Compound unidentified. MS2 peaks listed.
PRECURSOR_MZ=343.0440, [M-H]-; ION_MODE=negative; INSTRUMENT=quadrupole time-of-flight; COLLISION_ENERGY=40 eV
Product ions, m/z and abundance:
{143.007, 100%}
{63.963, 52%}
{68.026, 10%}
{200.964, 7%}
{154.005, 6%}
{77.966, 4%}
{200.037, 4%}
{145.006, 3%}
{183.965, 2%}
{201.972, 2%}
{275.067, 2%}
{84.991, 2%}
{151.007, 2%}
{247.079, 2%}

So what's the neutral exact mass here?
344.0510
Anyone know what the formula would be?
C13H14ClFN4O2S
Annotated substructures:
sulfonamide, benzene ring, aryl fluoride, aryl chloride
Proposed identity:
1-(5-chloro-2-fluorophenyl)-N-{5H,6H,7H,8H-[1,2,4]triazolo[1,5-a]pyridin-8-yl}methanesulfonamide
SMILES:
O=S(=O)(Cc1cc(Cl)ccc1F)NC1CCCn2ncnc21
